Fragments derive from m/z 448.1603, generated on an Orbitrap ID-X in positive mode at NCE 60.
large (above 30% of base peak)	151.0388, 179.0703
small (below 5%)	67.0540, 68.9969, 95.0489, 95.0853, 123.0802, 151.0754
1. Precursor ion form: [M+H]+
2. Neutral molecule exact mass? 447.1529
3. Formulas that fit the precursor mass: C18H36Cl2NO3PS (-0.1 ppm), C22H25NO9 (+0.2 ppm), C11H27ClF4N7O3P (-1.7 ppm), C23H21N5O5 (-2.8 ppm); 108 CHNOPSFCl formulas within 5 ppm
4. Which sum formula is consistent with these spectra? C22H25NO9
5. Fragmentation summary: 179.0703 C10H11O3+; 151.0388 C8H7O3+; 123.0802 C8H11O+
6. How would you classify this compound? Depsides and depsidones
7. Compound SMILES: c1(O)c(C)c(O)c(C)c(C)c1C(=O)Oc1cc(C)c(C(=O)NC(C(=O)O)C(C)O)c(O)c1
